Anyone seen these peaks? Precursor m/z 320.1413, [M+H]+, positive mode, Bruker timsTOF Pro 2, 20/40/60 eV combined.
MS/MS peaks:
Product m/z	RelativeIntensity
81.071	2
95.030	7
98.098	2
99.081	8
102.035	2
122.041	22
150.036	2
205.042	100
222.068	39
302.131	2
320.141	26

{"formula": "C16H18FN3O3", "smiles": "CC1(CNC(=O)c2nn(-c3ccccc3F)cc2O)CCCO1"}
